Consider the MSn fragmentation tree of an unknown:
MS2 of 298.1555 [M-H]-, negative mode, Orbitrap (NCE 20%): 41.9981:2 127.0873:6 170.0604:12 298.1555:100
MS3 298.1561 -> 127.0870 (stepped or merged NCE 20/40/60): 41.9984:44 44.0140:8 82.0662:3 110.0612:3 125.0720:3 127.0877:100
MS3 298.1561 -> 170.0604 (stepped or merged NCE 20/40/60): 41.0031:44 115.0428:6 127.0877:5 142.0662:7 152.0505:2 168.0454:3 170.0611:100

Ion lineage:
C17H20N3O2- -(C11H9NO)-> C6H11N2O-
C17H20N3O2- -(C6H12N2O)-> C11H8NO-
formula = C17H21N3O2
smiles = NC(=O)C1CCCCN1C(=O)CCc1ccc2[nH]ccc2c1
